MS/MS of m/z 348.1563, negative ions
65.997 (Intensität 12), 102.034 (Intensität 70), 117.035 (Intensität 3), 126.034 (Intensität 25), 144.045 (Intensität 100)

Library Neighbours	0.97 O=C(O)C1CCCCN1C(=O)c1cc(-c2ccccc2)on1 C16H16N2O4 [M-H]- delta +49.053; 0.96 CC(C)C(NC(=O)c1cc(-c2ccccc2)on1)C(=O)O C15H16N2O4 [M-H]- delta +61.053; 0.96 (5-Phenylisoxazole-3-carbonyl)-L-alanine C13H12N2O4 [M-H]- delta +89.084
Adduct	[M+HCOO]-
Formula	C16H21N3O3
Precursor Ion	C17H22N3O5-
Smiles	c1(-c2ccccc2)cc(CNC(=O)NC(CO)C(C)C)no1
Instrument	Bruker timsTOF Pro 2
Collision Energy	60 eV
Ccs	185.7
